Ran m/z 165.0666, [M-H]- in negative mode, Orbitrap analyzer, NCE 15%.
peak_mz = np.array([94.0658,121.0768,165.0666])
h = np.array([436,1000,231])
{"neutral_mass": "166.0742", "precursor_ion": "C8H9N2O2-", "fragments": "121.0768 C7H9N2-", "neutral_losses": "CO2 (carbon dioxide) to 121.0768", "formula": "C8H10N2O2", "rdbe": "5", "groups": "carboxylic acid; pyrazole", "smiles": "Cn1ncc(C2CC2)c1C(=O)O"}
